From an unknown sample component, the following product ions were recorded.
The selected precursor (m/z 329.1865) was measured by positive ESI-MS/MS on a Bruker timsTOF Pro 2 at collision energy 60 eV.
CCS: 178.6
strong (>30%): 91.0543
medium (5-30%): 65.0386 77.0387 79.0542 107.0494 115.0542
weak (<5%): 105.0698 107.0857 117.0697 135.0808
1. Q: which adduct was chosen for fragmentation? [M+H]+
2. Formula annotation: C19H24N2O3
3. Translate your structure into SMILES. CCOc1ccccc1CN(C)CC(=O)Nc1ccc(OC)cc1
4. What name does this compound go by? 2-{[(2-ethoxyphenyl)methyl](methyl)amino}-N-(4-methoxyphenyl)acetamide
